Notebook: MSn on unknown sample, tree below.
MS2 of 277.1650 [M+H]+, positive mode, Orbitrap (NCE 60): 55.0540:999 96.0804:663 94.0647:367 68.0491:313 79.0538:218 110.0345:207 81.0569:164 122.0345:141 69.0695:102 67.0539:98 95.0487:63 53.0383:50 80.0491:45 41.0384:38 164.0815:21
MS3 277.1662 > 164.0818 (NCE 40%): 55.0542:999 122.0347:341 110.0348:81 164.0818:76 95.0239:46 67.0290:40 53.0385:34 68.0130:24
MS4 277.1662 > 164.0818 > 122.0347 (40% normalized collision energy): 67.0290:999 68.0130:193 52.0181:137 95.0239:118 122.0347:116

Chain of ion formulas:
C14H21N4O2+ -(C6H11NO)-> C8H10N3O+ -(C3H6)-> C5H4N3O+
Q: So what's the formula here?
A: C14H20N4O2
Q: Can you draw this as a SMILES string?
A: O=C(Nc1cnn(CC2CC2)c1)N1CC(O)C2(CC2)C1
